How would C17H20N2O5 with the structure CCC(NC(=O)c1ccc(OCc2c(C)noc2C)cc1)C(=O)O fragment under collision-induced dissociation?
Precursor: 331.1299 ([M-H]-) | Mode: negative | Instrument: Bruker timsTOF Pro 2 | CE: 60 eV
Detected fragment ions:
92.0264	999	C6H4O-
93.0343	400	C6H5O-
116.0500	22
120.0207	149	C7H4O2-
121.0393	22
146.0249	68	C8H4NO2-
148.0404	30	C8H6NO2-
158.0608	26	C10H8NO-
162.0560	186	C9H8NO2-
176.0676	33
176.0725	45	C10H10NO2-
178.0850	21
Collision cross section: 201.9
